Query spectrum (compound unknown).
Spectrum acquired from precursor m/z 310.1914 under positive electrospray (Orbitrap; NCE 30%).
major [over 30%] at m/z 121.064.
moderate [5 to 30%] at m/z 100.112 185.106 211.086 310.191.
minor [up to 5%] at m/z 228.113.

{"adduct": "[M+H]+", "formula": "C19H23N3O", "smiles": "O=C(Nc1ccc(Nc2ccccc2)cc1)NC1CCCCC1"}
